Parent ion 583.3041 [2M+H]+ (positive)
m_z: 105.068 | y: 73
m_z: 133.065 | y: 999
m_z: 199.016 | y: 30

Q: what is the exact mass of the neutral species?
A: 291.1471
Q: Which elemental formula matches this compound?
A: C16H21NO4
Q: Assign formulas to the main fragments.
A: 133.065 C9H9O+
Q: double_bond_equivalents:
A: 7
Q: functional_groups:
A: carboxylic acid; amide; benzene ring
Q: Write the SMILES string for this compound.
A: Cc1ccc(C)c(C(=O)N(CC(=O)O)C2CCOCC2)c1
Q: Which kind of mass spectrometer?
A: Bruker timsTOF Pro 2
Q: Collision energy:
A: 60 eV
Q: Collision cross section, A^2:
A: 234.7
